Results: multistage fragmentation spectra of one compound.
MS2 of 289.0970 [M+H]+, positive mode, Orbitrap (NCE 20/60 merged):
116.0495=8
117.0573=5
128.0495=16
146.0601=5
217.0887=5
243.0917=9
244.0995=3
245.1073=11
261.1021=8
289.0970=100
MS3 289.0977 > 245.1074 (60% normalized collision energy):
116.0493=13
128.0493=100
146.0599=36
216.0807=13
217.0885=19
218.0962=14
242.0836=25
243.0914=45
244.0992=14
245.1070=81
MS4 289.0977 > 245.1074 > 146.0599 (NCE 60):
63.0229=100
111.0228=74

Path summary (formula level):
C18H13N2O2+ -(CO2)-> C17H13N2+
formula	C18H12N2O2
smiles	O=C(O)c1cc(-c2c[nH]c3ccccc23)nc2ccccc12
